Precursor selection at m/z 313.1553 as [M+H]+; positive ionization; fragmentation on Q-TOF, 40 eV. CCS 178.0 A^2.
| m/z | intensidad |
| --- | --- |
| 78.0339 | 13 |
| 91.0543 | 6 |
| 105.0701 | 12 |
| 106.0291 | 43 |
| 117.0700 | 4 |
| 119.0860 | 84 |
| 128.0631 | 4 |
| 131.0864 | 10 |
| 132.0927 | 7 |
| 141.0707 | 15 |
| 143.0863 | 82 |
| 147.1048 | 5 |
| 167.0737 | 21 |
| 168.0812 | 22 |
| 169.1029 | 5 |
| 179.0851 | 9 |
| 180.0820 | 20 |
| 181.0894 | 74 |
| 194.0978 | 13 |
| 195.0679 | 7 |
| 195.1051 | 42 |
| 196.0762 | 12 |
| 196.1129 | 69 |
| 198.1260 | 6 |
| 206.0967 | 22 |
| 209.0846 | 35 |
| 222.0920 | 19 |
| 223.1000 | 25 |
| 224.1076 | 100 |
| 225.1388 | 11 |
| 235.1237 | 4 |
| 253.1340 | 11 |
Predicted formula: C18H20N2O3
How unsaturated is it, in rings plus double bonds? 10
SMILES: c1cc(C(=O)NCC(C)c2cccc(C)c2)cc(C(=O)OC)n1
